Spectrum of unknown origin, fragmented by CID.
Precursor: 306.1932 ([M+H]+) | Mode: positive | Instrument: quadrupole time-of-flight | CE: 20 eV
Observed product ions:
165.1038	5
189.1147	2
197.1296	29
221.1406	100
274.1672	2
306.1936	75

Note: [M+H]+ assumed; M = 306.1932 - 1.0073 = 305.1859 Da.
10 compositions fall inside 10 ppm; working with C15H23N5O2 (+2.5 ppm; RDBE 7).
The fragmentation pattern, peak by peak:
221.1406 C11H17N4O+, loss of C4H7NO
197.1296 C10H17N2O2+, loss of C5H7N3
165.1038 C9H13N2O+, loss of C6H11N3O
Which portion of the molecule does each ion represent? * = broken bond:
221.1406 *CN1CC(OC)CC1c1nc(C2CC2)n[nH]1
197.1296 *C1CC(OC)CN1CC(=O)N1CCC1
165.1038 *C1CC(*)N(CC(=O)N2CCC2)C1
The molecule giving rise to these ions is COC1CC(c2nc(C3CC3)n[nH]2)N(CC(=O)N2CCC2)C1 (C15H23N5O2).
